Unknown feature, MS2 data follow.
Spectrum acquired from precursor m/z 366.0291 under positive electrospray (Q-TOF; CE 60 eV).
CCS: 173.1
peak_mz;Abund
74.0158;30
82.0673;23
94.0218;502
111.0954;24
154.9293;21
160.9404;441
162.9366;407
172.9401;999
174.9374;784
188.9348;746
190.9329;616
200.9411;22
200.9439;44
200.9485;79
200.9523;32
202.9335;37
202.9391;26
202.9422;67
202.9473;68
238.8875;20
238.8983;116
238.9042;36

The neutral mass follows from [M+NH4]+ as 366.0291 - 18.0338 = 347.9953 Da.
Allowing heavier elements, C12H14BrFN2O2S fits at +2.7 ppm (RDBE 6).
Going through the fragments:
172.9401 C6H3BrF+, loss of C6H15N3O2S
94.0218 C6H3F+, loss of C6H15BrN3O2S
Pieces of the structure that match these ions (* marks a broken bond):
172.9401 *c1ccc(Br)cc1F
94.0218 *c1ccc(*)c(F)c1
Answer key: 4-bromo-N-(2-cyano-2-methylethyl)-N-ethyl-2-fluorobenzene-1-sulfonamide (C12H14BrFN2O2S); SMILES CCN(CC(C)C#N)S(=O)(=O)c1ccc(Br)cc1F
